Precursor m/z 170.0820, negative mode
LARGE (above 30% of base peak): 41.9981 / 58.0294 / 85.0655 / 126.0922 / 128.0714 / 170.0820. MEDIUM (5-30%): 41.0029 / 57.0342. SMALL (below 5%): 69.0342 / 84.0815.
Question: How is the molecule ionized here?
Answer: [M-H]-
Question: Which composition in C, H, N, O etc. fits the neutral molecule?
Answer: C8H13NO3
Question: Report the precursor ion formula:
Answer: C8H12NO3-
Question: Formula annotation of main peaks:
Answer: 128.0714 C6H10NO2-; 58.0294 C2H4NO-; 41.9981 CNO-
Question: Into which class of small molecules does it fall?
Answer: Organic acids and derivatives / Carboxylic acids and derivatives
Question: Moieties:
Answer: carboxylic acid, amide
Question: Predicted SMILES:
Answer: O=C(O)C(C)(NC(C)=O)C1CC1
Question: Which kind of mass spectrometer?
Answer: Orbitrap ID-X, MSn scans merged into one pseudo-MS2
Question: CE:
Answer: merged NCE 20/30/40/60
